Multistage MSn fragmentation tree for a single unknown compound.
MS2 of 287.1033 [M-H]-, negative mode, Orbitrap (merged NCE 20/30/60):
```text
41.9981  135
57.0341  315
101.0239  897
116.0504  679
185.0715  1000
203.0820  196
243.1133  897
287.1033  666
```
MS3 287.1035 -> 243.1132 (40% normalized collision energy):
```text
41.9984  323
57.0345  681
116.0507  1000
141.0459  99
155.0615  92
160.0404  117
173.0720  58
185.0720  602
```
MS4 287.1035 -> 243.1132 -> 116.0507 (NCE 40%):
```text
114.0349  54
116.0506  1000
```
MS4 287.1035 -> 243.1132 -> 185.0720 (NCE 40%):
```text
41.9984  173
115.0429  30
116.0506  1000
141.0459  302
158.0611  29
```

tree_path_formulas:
C15H15N2O4- -(CO2)-> C14H15N2O2- -(C6H9NO2)-> C8H6N-
C15H15N2O4- -(CO2)-> C14H15N2O2- -(C3H6O)-> C11H9N2O-
formula	C15H16N2O4
smiles	O=C(O)CC1COCCN1C(=O)c1cccc2cc[nH]c12
